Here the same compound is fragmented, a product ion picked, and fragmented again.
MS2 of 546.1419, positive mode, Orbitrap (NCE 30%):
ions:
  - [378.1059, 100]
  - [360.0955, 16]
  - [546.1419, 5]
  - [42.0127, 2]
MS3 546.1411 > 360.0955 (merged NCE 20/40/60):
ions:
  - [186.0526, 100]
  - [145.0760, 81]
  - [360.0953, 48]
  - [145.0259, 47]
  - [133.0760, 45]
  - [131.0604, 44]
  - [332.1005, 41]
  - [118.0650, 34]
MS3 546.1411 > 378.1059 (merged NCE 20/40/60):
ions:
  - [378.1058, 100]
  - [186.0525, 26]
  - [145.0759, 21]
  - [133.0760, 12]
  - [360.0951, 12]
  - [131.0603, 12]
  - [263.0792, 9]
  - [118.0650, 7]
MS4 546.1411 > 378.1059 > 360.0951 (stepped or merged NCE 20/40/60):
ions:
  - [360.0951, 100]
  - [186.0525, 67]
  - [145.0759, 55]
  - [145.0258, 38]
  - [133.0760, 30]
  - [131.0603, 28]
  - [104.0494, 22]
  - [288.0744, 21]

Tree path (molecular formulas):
C25H23F3N5O4S+ -(C7H10N2O2S)-> C18H13F3N3O2+
1. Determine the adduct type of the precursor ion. [M+H]+
2. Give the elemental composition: C25H22F3N5O4S
3. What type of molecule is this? Organoheterocyclic compounds > Pyridines and derivatives > Pyrazolylpyridines
4. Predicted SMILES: Cc1c(-c2ccnn2C)cc(C(=O)NCc2ccc(S(C)(=O)=O)cn2)c(=O)n1-c1cccc(C(F)(F)F)c1
